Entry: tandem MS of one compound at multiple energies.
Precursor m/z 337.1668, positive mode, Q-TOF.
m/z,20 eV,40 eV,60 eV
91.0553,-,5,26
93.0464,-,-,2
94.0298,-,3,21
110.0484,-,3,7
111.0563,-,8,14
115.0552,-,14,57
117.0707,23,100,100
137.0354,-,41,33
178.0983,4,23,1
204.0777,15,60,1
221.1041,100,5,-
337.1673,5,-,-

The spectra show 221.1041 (C10H13N4O2+) as the strongest signal at low energy, with 117.0707 (C9H9+) taking its place at high energy.
What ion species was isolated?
[M+H]+
Provide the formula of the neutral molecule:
C19H20N4O2
Candidate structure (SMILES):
N#CCCCOc1cccnc1NC(=O)NC1CCc2ccccc21
